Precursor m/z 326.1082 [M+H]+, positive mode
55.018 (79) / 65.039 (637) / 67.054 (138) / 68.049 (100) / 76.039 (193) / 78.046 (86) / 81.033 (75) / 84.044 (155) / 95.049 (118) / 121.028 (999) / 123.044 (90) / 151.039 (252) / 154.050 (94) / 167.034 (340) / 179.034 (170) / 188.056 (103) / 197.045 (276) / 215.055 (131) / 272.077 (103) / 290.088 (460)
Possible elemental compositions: C11H19NO10 (+0.1 ppm), C21H12FN3 (-1.9 ppm), C11H18F2N3O4P (+1.9 ppm), C8H17ClFN9S (+2.8 ppm); 30 CHNOPSFCl formulas within 5 ppm
MolecularFormula: C11H19NO10
Which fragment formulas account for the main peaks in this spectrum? 290.088 C11H16NO8+; 272.077 C11H14NO7+; 215.055 C9H11O6+; 197.045 C9H9O5+; 188.056 C7H10NO5+; 167.034 C8H7O4+; 84.044 C4H6NO+; 76.039 C2H6NO2+
Into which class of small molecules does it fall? Carbohydrates and carbohydrate conjugates
NPClassifier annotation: Carbohydrates / Aminosugars and aminoglycosides / Aminosugars
Any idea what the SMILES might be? O=C(CO)NC1C(O)CC(O)(C(=O)O)OC1C(O)C(O)CO
What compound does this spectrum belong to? 3,5-Dideoxy-5-((Hydroxyacetyl)amino)-D-glycero-D-galacto-2-nonulosonic Acid
Has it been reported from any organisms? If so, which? Homo sapiens
Which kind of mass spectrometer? Orbitrap ID-X, MSn scans merged into one pseudo-MS2
Which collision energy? stepped or merged NCE 15/20/40/60
